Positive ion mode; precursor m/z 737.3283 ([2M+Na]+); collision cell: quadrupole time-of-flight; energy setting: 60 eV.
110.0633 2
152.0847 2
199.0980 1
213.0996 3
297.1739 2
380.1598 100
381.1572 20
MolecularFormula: C19H23N3O4. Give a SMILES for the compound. Cc1ccc(C)c(-n2ncc(C(=O)N3CCOC(CC(=O)O)C3)c2C)c1.
